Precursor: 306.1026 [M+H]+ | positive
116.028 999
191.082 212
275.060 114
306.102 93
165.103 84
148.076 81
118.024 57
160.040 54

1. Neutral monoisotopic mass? 305.0946
2. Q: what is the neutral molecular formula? C13H15N5O2S
3. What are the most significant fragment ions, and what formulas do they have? 275.060 C12H11N4O2S+; 191.082 C10H11N2O2+; 116.028 C3H6N3S+
4. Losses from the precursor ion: CH5N (methylamine) to 275.060
5. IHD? 9
6. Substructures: amide, urea, benzene ring
7. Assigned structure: CNC(=O)c1cccc(CNC(=O)Nc2nnc(C)s2)c1
8. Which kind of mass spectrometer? Bruker timsTOF Pro 2
9. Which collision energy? 20 eV
10. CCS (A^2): 164.8
